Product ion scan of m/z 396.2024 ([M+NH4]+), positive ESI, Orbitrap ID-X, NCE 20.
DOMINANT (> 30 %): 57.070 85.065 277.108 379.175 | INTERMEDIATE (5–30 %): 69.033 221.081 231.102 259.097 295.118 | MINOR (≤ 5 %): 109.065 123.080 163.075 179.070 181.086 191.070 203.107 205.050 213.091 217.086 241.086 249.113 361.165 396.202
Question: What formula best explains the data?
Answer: C20H26O7
Question: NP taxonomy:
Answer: Terpenoids > Sesquiterpenoids > Germacrane sesquiterpenoids
Question: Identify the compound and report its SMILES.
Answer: C1(O)(C(=O)C=CC)C(C)C(=O)CC2C(=C)C(=O)OC2C1OC(=O)C(C)CC
